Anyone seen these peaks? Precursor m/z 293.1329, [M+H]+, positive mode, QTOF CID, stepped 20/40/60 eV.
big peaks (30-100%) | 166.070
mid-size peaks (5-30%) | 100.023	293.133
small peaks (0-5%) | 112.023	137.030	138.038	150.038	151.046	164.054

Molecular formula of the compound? C15H20N2O2S
Output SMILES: Cc1csc(C2(NC(=O)C34COCC3C4)CCCC2)n1
